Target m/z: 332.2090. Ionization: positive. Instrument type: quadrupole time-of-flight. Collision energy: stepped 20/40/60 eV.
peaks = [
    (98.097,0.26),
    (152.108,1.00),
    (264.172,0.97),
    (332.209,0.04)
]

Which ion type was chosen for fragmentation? [M+H]+. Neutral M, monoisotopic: 331.2008. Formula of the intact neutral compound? C17H25N5O2. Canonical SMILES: CCCc1noc(CCC(=O)N2CCCCC2Cn2cccn2)n1.
